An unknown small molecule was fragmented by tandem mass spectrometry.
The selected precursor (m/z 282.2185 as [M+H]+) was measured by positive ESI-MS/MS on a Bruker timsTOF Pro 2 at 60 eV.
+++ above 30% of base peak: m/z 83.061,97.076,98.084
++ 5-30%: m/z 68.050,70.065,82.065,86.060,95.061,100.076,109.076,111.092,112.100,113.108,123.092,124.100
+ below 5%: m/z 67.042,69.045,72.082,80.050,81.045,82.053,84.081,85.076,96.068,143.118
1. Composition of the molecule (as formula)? C15H27N3O2
2. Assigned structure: Cc1cc(CN2CCN(CC(O)C(C)(C)C)CC2)no1
